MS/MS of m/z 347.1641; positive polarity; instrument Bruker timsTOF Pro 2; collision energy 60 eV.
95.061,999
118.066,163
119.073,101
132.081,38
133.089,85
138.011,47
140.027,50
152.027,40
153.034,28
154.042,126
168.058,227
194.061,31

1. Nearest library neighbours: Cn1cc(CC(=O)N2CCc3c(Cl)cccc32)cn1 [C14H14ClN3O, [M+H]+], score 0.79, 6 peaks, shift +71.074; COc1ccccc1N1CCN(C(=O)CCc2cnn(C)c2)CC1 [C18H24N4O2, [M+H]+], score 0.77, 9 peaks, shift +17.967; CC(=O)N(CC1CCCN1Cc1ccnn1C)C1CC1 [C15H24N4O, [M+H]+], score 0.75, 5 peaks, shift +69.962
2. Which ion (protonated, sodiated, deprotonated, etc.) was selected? [M+H]+
3. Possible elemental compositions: C14H24FN4O3P (-0.5 ppm), C15H26N2O5S (+1.7 ppm), C18H23ClN4O (+2.3 ppm); 63 CHNOPSFCl formulas within 10 ppm
4. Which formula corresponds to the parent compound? C18H23ClN4O
5. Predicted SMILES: Clc1cccc(N2CCN(C(=O)CCc3cnn(C)c3)C(C)C2)c1
6. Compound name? 1-[4-(3-chlorophenyl)-2-methylpiperazin-1-yl]-3-(1-methyl-1H-pyrazol-4-yl)propan-1-one
